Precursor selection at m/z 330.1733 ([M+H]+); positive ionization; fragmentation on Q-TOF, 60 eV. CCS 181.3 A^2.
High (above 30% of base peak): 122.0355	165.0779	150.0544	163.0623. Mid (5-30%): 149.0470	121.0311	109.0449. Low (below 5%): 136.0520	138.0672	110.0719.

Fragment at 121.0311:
C7H4FN+
Diagnostic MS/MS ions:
109.0449 = fluorobenzyl
What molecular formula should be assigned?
C17H20FN5O
Annotation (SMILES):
CN(C)c1ncc(NC(=O)N2CCCC2c2cccc(F)c2)cn1
Give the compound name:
N-[2-(dimethylamino)pyrimidin-5-yl]-2-(3-fluorophenyl)pyrrolidine-1-carboxamide
